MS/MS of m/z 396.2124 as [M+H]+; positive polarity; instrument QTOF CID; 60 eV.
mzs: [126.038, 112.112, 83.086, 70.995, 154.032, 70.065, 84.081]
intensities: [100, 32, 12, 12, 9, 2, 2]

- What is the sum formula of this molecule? C20H30FN3O2S
- SMILES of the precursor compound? CCc1nc(CC(=O)N2CCC(NC(=O)C3(CF)CCC3)C(C)(C)C2)cs1
